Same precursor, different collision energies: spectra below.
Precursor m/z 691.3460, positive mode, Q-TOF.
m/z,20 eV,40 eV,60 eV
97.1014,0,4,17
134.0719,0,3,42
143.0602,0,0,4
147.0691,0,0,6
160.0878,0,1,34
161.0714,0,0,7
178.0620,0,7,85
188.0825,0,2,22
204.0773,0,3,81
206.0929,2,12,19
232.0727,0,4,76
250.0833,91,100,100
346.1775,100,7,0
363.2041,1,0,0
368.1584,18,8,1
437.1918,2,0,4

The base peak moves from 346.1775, C18H24N3O4+, at the lowest energy to 250.0833, C11H12N3O4+, at the highest.
{"adduct": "[2M+H]+", "formula": "C18H23N3O4", "smiles": "CC1CCCC(OC(C)C(=O)Nc2cccc(-c3noc(=O)[nH]3)c2)C1"}
